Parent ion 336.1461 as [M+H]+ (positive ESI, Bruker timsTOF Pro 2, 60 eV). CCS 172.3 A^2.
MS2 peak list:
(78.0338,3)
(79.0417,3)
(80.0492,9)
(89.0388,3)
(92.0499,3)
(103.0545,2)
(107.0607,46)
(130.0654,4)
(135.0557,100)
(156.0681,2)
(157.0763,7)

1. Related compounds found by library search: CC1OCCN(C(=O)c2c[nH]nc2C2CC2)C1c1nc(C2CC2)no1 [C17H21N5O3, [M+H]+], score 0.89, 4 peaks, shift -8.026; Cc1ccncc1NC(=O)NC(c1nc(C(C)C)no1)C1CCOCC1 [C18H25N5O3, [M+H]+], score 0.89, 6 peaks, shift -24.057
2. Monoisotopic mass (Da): 335.1382
3. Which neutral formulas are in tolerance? C13H20F3N5S (-1.0 ppm), C18H17N5O2 (+1.8 ppm), C14H22FNO7 (+2.4 ppm), C10H21N7O4S (+3.7 ppm), C13H23FN3O4P (-6.6 ppm); 50 CHNOPSFCl formulas within 10 ppm
4. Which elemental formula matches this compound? C18H17N5O2
5. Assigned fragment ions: 157.0763 C10H9N2+; 135.0557 C7H7N2O+; 107.0607 C6H7N2+; 92.0499 C6H6N+; 80.0492 C5H6N+
6. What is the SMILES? Cc1ccncc1NC(=O)C(=O)NCc1cccc(-n2cccn2)c1
